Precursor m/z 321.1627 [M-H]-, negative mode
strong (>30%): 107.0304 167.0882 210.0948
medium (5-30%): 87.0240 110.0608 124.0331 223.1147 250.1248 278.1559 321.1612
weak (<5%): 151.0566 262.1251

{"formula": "C17H23FN2O3", "smiles": "C1CC(=O)NC(C)C1NC(=O)c1ccc(F)c(COC(C)C)c1", "instrument": "Bruker timsTOF Pro 2", "collision_energy": "40 eV", "ccs": "186.2"}
